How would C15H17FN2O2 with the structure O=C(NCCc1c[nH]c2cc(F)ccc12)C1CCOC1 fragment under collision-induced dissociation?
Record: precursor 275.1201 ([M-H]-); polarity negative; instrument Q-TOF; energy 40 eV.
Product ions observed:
84.0460 95
114.0565 100
134.0415 12
146.0404 14
148.0570 17
